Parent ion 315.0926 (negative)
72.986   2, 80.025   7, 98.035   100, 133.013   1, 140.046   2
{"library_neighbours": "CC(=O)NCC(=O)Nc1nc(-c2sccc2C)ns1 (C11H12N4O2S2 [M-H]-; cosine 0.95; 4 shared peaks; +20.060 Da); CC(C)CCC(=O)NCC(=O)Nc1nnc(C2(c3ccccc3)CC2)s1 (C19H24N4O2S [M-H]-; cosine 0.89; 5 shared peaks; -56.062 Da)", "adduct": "[M-H]-", "neutral_mass": "316.0994", "candidate_formulas": "C15H16N4O2S (+1.5 ppm), C14H21ClN2O2S (-4.3 ppm), C14H20O6S (+5.7 ppm), C15H13FN4O3 (+8.6 ppm); 60 CHNOPSFCl formulas within 10 ppm", "formula": "C15H16N4O2S", "smiles": "CC(=O)NCC(=O)Nc1nnc(C2(c3ccccc3)CC2)s1", "instrument": "Bruker timsTOF Pro 2", "collision_energy": "60 eV", "ccs": "183.0"}
